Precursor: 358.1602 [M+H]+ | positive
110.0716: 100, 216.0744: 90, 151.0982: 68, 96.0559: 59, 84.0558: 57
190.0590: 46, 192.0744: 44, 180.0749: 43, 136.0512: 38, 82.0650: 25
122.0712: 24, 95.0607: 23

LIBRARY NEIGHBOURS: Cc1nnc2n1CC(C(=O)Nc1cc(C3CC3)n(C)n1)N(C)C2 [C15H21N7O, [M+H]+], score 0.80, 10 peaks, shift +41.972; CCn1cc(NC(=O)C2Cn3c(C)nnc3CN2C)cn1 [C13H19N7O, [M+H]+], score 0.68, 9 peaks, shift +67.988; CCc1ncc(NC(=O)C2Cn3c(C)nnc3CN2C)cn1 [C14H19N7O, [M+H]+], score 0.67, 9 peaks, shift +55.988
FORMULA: C14H18F3N7O
RDBE: 8
SMILES: C(=O)(Nc1cc(C)n(CC(F)(F)F)n1)C1Cn2c(C)nnc2CN1C
INSTRUMENT: Bruker timsTOF Pro 2
COLLISION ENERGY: 60 eV
CCS: 177.6
